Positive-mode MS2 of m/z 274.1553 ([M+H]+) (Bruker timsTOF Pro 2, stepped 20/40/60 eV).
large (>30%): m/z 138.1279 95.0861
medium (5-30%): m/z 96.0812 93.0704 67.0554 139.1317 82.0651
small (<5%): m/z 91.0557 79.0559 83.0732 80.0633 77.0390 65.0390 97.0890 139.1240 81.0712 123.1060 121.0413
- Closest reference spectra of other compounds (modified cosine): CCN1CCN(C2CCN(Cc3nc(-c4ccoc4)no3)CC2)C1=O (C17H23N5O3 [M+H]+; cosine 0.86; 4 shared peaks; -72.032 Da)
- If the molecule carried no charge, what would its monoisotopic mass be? 273.1477
- Formulas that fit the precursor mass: C15H19N3O2 (+1.1 ppm), C8H19N9S (-1.4 ppm), C12H23ClF3N (+3.3 ppm), C10H19F4N3O (+5.9 ppm), C8H16FN9O (+6.7 ppm); 12 CHNOPSFCl formulas within 10 ppm
- Formula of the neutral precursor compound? C15H19N3O2
- Any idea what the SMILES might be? C1CC1C(C1CC1)N(C)Cc1nc(-c2ccoc2)no1
